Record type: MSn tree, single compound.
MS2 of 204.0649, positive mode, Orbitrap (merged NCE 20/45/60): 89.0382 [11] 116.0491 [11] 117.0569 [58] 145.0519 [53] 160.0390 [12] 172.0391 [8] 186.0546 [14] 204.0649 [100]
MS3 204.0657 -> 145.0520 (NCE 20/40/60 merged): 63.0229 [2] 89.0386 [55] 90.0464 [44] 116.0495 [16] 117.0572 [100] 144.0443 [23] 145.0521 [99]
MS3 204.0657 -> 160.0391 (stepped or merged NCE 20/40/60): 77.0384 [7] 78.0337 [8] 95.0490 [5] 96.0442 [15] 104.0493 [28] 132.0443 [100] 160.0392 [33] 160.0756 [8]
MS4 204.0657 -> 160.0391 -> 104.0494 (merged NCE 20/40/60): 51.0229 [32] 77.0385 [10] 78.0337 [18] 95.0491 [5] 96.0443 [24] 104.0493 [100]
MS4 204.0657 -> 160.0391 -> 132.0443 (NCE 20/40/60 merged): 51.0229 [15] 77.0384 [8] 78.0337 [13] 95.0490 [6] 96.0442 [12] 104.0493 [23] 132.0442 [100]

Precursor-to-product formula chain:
C11H10NO3+ -(C2H3O2)-> C9H7NO+
C11H10NO3+ -(C2H4O)-> C9H6NO2+ -(C2O2)-> C7H6N+
C11H10NO3+ -(C2H4O)-> C9H6NO2+ -(CO)-> C8H6NO+
ADDUCT	[M+H]+
FORMULA	C11H9NO3
SMILES	Cn1cc(C(=O)O)c2ccccc2c1=O
